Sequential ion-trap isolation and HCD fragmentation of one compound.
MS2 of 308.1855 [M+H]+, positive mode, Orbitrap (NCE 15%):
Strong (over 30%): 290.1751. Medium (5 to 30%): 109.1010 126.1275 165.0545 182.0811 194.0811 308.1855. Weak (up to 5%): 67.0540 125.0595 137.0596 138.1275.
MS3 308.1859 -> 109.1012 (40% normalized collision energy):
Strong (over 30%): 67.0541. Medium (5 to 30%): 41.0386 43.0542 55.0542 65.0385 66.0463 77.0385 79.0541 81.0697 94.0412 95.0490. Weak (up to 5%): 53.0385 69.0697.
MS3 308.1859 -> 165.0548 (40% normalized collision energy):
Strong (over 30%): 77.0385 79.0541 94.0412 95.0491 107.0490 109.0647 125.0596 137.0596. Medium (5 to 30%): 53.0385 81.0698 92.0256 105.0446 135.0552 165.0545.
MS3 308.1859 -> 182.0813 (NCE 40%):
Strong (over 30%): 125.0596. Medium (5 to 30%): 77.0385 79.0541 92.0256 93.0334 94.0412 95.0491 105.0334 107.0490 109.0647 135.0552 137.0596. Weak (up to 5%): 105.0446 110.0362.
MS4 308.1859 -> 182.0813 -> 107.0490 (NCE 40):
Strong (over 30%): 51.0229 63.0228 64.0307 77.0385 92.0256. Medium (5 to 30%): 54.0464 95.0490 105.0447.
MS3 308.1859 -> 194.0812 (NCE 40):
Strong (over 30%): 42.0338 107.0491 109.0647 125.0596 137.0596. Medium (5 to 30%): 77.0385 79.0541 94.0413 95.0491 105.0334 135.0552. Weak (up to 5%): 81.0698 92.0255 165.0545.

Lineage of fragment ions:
C17H26NO4+ -(C9H13NO4)-> C8H13+
C17H26NO4+ -(C8H17NO)-> C9H9O3+
C17H26NO4+ -(C8H14O)-> C9H12NO3+ -(C2H5NO2)-> C7H7O+
C17H26NO4+ -(C7H14O)-> C10H12NO3+
Question: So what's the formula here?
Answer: C17H25NO4
Question: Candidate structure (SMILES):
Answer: COc1cccc(OCC(=O)NCC(O)C2CCCCC2)c1
